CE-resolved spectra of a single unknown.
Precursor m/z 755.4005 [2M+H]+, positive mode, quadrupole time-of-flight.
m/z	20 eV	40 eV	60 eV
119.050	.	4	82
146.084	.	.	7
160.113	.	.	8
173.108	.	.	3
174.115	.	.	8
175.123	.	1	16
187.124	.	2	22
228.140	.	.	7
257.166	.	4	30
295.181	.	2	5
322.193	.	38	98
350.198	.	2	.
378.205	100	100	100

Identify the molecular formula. C20H23N7O. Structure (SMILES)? Cc1cccc(C(=O)NCC23CCCC2CN(c2ccc4nnnn4n2)C3)c1.
